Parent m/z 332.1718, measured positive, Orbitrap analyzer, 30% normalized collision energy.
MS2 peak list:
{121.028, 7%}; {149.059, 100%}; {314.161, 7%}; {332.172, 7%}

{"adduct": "[M+H]+", "candidate_formulas": "C16H21N5O3 (+0.3 ppm), C8H23ClFN9O2 (-0.6 ppm), C12H26FNO8 (+0.8 ppm), C13H25ClF3N3O (+2.1 ppm), C10H27Cl2N7O (-2.7 ppm); 19 CHNOPSFCl formulas within 5 ppm", "formula": "C16H21N5O3", "smiles": "CCOc1ccc(C(=O)NCc2nc(OC)nc(N(C)C)n2)cc1"}
